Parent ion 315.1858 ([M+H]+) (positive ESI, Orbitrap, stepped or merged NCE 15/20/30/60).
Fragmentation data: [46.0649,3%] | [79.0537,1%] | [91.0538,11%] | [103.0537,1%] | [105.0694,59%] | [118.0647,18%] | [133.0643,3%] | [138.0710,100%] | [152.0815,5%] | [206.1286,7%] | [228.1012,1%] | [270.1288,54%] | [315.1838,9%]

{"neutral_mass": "314.1794", "precursor_ion": "C19H24FN2O+", "fragments": "270.1288 C17H17FNO+; 138.0710 C8H9FN+; 133.0643 C9H9O+; 118.0647 C8H8N+; 105.0694 C8H9+; 91.0538 C7H7+", "neutral_losses": "C2H7N (dimethylamine or ethylamine) to 270.1288", "diagnostic_ions": "91.0538 = benzyl/tropylium", "formula": "C19H23FN2O", "rdbe": "9", "groups": "amide, tertiary amine, benzene ring, aryl fluoride", "smiles": "CN(C)C(CNC(=O)CCc1ccccc1)c1ccc(F)cc1"}
